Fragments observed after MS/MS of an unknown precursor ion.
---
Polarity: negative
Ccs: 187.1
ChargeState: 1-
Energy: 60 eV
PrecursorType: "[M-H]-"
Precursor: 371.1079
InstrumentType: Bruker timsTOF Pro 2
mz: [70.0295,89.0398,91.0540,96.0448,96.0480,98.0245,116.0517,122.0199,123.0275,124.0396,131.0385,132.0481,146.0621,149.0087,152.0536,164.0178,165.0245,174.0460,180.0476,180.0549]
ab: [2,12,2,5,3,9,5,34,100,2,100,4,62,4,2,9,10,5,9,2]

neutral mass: 372.1144
precursor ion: C19H19N2O4S-
fragments: 164.0178 C8H6NOS-; 146.0621 C9H8NO-; 123.0275 C7H7S-; 122.0199 C7H6S-; 89.0398 C7H5-
formula: C19H20N2O4S
rdbe: 11
groups: carboxylic acid, amide, lactam, benzene ring, thiophene
smiles: CN1C(=O)CC(C(=O)NCCc2ccc(C(=O)O)cc2)C1c1cccs1
name: 4-(2-{[1-methyl-5-oxo-2-(thiophen-2-yl)pyrrolidin-3-yl]formamido}ethyl)benzoic acid
